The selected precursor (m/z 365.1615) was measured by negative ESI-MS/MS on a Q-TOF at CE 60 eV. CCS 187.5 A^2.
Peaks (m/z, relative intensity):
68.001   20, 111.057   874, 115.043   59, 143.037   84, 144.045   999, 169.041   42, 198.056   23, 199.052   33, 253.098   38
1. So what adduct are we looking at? [M-H]-
2. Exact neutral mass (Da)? 366.1692
3. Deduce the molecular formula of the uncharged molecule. C20H22N4O3
4. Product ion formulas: 253.098 C15H13N2O2-; 199.052 C11H7N2O2-; 169.041 C10H5N2O-; 144.045 C9H6NO-; 115.043 C8H5N-; 111.057 C5H7N2O-
5. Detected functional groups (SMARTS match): amide, benzene ring, pyridine, piperidine
6. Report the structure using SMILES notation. CC(C)c1nc(C2CCCN(C(=O)c3cc(=O)c4ccccc4[nH]3)C2)no1
7. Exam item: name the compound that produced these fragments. 2-{3-[5-(propan-2-yl)-1,2,4-oxadiazol-3-yl]piperidine-1-carbonyl}-1,4-dihydroquinolin-4-one
